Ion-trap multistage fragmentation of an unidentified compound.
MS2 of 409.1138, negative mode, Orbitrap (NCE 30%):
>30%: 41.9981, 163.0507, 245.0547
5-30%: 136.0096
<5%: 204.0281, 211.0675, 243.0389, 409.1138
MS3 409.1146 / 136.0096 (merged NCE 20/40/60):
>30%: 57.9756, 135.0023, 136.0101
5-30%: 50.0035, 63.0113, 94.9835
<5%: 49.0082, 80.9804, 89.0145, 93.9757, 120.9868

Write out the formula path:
C21H18FN4O2S-, minus C15H14FN2O2 gives C6H4N2S-
{"adduct": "[M-H]-", "formula": "C21H19FN4O2S", "smiles": "c1cc(Cn2nc(C)c3cc(C(=O)NCCc4ccc(=O)[nH]c4)sc32)ccc1F"}
